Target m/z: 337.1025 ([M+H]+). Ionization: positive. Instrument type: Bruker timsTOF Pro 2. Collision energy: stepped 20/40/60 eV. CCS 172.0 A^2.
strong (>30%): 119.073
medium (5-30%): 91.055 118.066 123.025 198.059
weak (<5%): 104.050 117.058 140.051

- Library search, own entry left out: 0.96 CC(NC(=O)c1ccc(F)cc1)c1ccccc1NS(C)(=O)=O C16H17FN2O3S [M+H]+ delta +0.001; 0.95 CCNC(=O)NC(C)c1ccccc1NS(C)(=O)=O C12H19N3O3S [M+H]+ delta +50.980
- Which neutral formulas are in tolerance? C11H20F4N2OS2 (-0.3 ppm), C16H17FN2O3S (+2.5 ppm), C19H13F5 (+4.4 ppm); 94 CHNOPSFCl formulas within 10 ppm
- Which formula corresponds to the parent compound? C16H17FN2O3S
- Formula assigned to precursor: C16H18FN2O3S+
- How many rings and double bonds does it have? 9
- Propose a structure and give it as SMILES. CC(NC(=O)c1ccccc1F)c1ccccc1NS(C)(=O)=O
